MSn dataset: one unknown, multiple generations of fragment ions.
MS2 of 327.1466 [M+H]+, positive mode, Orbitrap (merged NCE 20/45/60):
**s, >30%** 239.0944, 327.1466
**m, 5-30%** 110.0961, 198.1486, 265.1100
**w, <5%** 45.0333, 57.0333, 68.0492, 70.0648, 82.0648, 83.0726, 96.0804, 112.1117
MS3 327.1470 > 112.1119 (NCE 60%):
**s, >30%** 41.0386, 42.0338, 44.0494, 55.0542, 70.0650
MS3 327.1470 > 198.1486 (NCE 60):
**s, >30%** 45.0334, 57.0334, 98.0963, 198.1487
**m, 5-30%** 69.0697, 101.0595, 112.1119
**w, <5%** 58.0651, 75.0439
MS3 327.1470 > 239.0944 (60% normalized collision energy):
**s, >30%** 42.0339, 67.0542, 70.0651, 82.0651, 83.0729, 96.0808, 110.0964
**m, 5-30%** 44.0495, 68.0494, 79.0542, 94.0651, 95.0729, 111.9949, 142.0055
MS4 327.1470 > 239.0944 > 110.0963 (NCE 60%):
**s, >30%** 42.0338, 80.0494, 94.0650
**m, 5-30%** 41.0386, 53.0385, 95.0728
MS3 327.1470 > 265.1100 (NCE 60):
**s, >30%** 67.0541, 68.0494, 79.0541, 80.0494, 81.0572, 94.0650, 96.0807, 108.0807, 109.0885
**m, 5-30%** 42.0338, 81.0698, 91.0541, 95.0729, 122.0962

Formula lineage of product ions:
C16H24ClN2O3+ -(C9H10ClNO3)-> C7H14N+
C16H24ClN2O3+ -(C5H4ClNO)-> C11H20NO2+
C16H24ClN2O3+ -(C4H8O2)-> C12H16ClN2O+ -(C5H4ClNO)-> C7H12N+
C16H24ClN2O3+ -(C2H6O2)-> C14H18ClN2O+
FORMULA	C16H23ClN2O3
SMILES	Clc1cnccc1OCC1CCN(CC2COCCO2)CC1
